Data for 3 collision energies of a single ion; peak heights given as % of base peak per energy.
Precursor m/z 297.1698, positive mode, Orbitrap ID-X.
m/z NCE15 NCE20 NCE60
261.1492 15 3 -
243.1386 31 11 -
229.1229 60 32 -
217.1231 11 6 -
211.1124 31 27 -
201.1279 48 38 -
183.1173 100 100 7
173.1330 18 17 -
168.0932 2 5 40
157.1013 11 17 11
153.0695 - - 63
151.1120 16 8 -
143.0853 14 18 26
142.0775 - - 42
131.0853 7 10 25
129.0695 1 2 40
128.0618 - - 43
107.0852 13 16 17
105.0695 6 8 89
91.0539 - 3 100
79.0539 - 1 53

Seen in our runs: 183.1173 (C14H15+) tops the low-energy scan, 91.0539 (C7H7+) tops the high-energy scan.
ADDUCT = [M+H]+
FRAGMENTS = 261.1492 C16H21O3+; 243.1386 C16H19O2+; 229.1229 C15H17O2+; 217.1231 C14H17O2+; 211.1124 C15H15O+; 201.1279 C14H17O+; 183.1173 C14H15+; 173.1330 C13H17+
FORMULA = C16H24O5
CLASS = Prenol lipids / Sesquiterpenoids
NP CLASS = Terpenoids > Sesquiterpenoids
SMILES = OC1CC(C)(C=C)C(C(=C)CO)C(O)C1C(=C)C(=O)OC
NAME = METHYL 2-[4-ETHENYL-2,6-DIHYDROXY-3-(3-HYDROXYPROP-1-EN-2-YL)-4-METHYLCYCLOHEXYL]PROP-2-ENOATE
REPORTED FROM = Centaurea aspera
